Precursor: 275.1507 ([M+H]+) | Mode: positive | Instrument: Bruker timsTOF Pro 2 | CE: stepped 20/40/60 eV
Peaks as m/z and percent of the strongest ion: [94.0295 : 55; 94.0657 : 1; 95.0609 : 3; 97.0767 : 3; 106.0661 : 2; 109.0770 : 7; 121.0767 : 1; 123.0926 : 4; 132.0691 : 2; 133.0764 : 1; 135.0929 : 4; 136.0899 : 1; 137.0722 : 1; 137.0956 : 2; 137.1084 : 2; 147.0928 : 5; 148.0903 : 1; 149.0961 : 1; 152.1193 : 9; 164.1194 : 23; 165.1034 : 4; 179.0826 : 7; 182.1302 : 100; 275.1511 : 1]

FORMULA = C14H18N4O2
NAME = N-[(2R,3S)-2-(1,5-dimethyl-1H-pyrazol-4-yl)oxolan-3-yl]-1H-pyrrole-3-carboxamide
SMILES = Cc1c(C2OCCC2NC(=O)c2cc[nH]c2)cnn1C
